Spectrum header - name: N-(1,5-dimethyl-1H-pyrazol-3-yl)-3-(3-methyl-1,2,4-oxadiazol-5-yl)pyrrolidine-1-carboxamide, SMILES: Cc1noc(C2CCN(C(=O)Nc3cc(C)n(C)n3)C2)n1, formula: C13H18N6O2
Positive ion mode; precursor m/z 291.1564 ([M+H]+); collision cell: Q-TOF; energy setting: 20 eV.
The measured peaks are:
Masse 125.0717, Int. 3 [C6H9N2O+]
Masse 138.0669, Int. 100 [C6H8N3O+]
Masse 154.0982, Int. 55 [C7H12N3O+]
Masse 180.0775, Int. 11 [C8H10N3O2+]
Masse 291.1574, Int. 4 [C13H19N6O2+]
